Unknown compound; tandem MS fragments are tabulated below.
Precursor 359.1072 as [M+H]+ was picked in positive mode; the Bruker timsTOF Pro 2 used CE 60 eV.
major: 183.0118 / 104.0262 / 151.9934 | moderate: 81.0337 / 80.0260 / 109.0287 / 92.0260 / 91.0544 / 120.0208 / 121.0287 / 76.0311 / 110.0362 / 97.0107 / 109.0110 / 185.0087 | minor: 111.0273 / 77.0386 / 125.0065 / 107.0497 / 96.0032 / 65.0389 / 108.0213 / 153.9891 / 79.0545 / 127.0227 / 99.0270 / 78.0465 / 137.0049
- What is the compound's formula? C18H18N2O4S
- Output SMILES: c1ccc(S(C)(=O)=O)c(C(=O)Nc2cccc(OCCCC#N)c2)c1
- Common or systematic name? N-[3-(3-cyanopropoxy)phenyl]-2-methanesulfonylbenzamide
